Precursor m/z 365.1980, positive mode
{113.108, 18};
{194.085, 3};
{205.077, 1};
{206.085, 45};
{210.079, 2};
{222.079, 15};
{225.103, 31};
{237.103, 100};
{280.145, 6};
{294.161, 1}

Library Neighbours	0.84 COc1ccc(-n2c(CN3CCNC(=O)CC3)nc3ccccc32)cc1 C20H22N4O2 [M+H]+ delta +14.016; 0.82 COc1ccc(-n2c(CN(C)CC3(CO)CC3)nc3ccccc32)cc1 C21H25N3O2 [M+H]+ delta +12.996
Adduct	[M+H]+
Formula	C21H24N4O2
Fragments	280.145 C17H18N3O+, 237.103 C15H13N2O+, 225.103 C14H13N2O+, 222.079 C14H10N2O+, 206.085 C14H10N2+, 113.108 C6H13N2+
Smiles	COc1ccc(-n2c(CN3CCCNC(=O)C3C)nc3ccccc32)cc1
Name	4-{[1-(4-methoxyphenyl)-1H-1,3-benzodiazol-2-yl]methyl}-3-methyl-1,4-diazepan-2-one
Instrument	Bruker timsTOF Pro 2
Collision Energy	40 eV
Ccs	187.3
